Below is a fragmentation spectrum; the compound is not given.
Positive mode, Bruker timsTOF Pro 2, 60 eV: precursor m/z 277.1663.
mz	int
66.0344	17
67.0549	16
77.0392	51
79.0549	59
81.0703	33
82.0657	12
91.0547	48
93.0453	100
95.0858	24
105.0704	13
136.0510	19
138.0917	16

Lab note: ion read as [M+H]+, so M = 277.1663 - 1.0073 = 276.1590 Da.
The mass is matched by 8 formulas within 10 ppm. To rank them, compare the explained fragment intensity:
C14H20N4O2 +1.4 ppm, 100%
C9H21ClN8 +4.5 ppm, 44%
C11H21FN4O3 -2.7 ppm, 43%
C12H25N2O3P -4.5 ppm, 43%
C13H25ClN2O2 -5.2 ppm, 21%
The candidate C14H20N4O2 wins on explained fragment intensity; error +1.4 ppm, RDBE 7.
Going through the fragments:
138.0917 C8H12NO+, loss of C6H9N3O
136.0510 C6H6N3O+, loss of C8H15NO
95.0858 C7H11+, loss of C7H10N4O2
93.0453 C5H5N2+, loss of C9H16N2O2
91.0547 C7H7+, loss of C7H14N4O2
81.0703 C6H9+, loss of C8H12N4O2
79.0549 C6H7+, loss of C8H14N4O2
77.0392 C6H5+, loss of C8H16N4O2
66.0344 C4H4N+, loss of C10H17N3O2
Fragments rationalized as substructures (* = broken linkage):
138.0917 *N1CCC2(CCOCC2)C1
136.0510 *C(=O)NCc1ncccn1
93.0453 *Cc1ncccn1
The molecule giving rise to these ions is O=C(NCc1ncccn1)N1CCC2(CCOCC2)C1 (C14H20N4O2).
